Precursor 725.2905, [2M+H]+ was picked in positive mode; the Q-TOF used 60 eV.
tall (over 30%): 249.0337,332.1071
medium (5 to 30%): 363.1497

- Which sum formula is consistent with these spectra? C17H22N4O3S
